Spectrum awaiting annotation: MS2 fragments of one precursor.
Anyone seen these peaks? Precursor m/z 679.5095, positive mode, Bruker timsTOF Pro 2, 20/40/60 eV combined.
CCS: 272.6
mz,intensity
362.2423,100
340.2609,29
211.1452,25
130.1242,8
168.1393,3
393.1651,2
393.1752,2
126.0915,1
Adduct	[2M+H]+
Formula	C18H33N3O3
Smiles	CCCC1CN(C(=O)NC2CCCC(C(=O)NC(C)C)C2)CCO1
